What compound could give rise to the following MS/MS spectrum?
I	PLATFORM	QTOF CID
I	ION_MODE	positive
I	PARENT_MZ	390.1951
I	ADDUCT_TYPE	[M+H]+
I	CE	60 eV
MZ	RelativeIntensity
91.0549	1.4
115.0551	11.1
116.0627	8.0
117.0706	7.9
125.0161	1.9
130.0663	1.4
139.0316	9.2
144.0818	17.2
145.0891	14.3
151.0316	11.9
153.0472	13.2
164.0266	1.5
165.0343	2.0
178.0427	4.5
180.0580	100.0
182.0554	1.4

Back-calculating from [M+H]+, 390.1951 - 1.0073 yields a neutral mass of 389.1878 Da.
Candidate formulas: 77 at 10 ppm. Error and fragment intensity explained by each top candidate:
C14H28ClN9S +0.3 ppm, 99%
C17H29FN3O4P -0.4 ppm, 98%
C21H28ClN3O2 +2.1 ppm, 98%
C20H28N3O3P +2.6 ppm, 99%
C19H24FN5O3 +3.9 ppm, 98%
Coverage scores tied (C21H28ClN3O2, C14H28ClN9S); formula set to C21H28ClN3O2 (+2.1 ppm, RDBE 9).
Given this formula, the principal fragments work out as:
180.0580 C10H11ClN+, loss of C11H18N2O2
153.0472 C9H10Cl+, loss of C12H19N3O2
151.0316 C9H8Cl+, loss of C12H21N3O2
145.0891 C10H11N+, loss of C11H18ClN2O2
144.0818 C10H10N+, loss of C11H19ClN2O2
139.0316 C8H8Cl+, loss of C13H21N3O2
117.0706 C9H9+, loss of C12H20ClN3O2
116.0627 C9H8+, loss of C12H21ClN3O2
115.0551 C9H7+, loss of C12H22ClN3O2
Answer: C21H28ClN3O2, O=C(CN1CCc2cc(Cl)ccc2C1)N1CCC(C(=O)N2CCCC2)CC1
